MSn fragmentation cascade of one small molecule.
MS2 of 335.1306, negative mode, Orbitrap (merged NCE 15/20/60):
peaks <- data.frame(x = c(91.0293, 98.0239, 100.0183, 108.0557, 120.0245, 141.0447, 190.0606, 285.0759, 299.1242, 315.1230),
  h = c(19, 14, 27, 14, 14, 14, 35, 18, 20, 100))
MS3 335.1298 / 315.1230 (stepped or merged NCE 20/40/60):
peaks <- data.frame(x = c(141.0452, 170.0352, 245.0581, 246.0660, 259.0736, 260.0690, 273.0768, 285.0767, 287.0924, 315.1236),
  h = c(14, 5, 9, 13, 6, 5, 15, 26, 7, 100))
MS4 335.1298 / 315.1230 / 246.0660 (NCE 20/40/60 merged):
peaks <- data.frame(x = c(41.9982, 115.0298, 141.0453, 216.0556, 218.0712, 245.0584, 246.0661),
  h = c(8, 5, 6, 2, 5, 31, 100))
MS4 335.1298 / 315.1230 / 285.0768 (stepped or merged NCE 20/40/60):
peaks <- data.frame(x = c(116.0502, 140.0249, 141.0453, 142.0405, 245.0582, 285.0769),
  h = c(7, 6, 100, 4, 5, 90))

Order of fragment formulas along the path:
C19H16FN4O-, minus FH gives C19H15N4O-, minus C4H7N gives C15H8N3O-
C19H16FN4O-, minus FH gives C19H15N4O-, minus C2H6 gives C17H9N4O-
Determine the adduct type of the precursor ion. [M-H]-
Composition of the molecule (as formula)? C19H17FN4O
Translate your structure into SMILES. N#Cc1ccc(C(=O)NN=Cc2ccc(N3CCCC3)cc2)c(F)c1
